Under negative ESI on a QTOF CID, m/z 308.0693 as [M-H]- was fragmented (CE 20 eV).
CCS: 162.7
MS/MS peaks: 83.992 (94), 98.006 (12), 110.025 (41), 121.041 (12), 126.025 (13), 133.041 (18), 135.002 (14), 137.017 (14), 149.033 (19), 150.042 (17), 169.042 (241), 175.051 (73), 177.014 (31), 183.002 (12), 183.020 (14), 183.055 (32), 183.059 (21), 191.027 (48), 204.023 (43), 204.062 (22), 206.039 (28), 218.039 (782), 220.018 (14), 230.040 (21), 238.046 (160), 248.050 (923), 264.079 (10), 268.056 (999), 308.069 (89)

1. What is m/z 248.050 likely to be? C11H10N3O2S-
2. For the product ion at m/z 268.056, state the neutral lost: F2H2
3. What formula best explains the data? C11H14F3N3O2S
4. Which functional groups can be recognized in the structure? amide; tertiary amine; morpholine; thiazole; trifluoromethyl
5. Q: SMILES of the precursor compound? O=C(NCc1nccs1)C1COCCN1CC(F)(F)F
